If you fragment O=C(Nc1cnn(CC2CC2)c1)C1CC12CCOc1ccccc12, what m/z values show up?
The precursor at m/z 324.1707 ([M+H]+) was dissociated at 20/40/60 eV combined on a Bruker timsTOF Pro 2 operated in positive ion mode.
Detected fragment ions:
77.038 4
91.055 7
96.056 4
115.055 12
128.062 5
129.069 5
131.050 8
131.086 8
138.103 6
141.070 14
144.057 11
145.065 9
159.081 18
169.065 9
171.081 5
187.076 47
199.076 10
270.124 50
282.124 20
324.171 100
Collision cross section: 189.6
